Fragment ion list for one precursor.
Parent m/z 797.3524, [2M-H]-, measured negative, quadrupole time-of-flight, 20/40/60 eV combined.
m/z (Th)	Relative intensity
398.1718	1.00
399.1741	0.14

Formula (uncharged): C21H25N3O5
Deduced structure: n1(CC(=O)N2CCCC(CCC(=O)O)C2)c(=O)ccn(Cc2ccccc2)c1=O
